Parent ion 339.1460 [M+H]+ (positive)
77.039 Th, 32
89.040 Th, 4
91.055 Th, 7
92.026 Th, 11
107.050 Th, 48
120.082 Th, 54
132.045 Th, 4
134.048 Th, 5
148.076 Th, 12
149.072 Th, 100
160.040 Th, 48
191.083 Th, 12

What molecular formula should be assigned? C18H18N4O3
Composition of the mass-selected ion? C18H19N4O3+
For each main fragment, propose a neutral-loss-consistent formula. 160.040 C9H6NO2+; 149.072 C8H9N2O+; 148.076 C9H10NO+; 134.048 C7H6N2O+; 120.082 C8H10N+; 107.050 C7H7O+; 91.055 C7H7+; 77.039 C6H5+
Inferred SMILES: CNC(=O)c1ccc(CNc2nc(-c3cccc(OC)c3)no2)cc1
Instrument: Bruker timsTOF Pro 2
Collision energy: 40 eV
